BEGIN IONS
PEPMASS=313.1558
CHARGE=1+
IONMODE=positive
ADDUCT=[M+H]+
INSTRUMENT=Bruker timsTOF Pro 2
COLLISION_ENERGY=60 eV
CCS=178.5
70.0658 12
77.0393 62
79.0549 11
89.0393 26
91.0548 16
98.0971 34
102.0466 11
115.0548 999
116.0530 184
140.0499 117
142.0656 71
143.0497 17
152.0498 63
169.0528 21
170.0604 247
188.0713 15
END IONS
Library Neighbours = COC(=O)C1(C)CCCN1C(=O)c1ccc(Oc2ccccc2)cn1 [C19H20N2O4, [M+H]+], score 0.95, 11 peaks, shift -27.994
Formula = C18H20N2O3
Fragments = 170.0604 C11H8NO+, 142.0656 C10H8N+, 140.0499 C10H6N+
Groups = amide, alcohol, benzene ring, pyridine, pyrrolidine
Smiles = CC1(CO)CCCN1C(=O)c1ccc(Oc2ccccc2)cn1
Name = [2-methyl-1-(5-phenoxypyridine-2-carbonyl)pyrrolidin-2-yl]methanol
